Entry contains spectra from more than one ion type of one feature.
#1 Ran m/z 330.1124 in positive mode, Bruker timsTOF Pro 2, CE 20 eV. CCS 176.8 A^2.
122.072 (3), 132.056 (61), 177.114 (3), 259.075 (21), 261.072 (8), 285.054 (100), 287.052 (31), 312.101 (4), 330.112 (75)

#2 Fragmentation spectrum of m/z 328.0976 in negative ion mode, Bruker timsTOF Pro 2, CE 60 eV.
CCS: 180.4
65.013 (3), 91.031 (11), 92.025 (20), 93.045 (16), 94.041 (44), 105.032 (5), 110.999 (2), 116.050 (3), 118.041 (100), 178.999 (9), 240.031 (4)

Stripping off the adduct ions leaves 329.1051 from 330.1124 as [M+H]+; 329.1049 from 328.0976 as [M-H]-.
formula	C16H16ClN5O
fragments	from the [M+H]+ precursor, 312.101 C16H15ClN5+, 285.054 C14H10ClN4O+, 259.075 C13H12ClN4+, 132.056 C7H6N3+
smiles	CCNC(=O)c1cc(Cl)ccc1NCc1cn2cccnc2n1
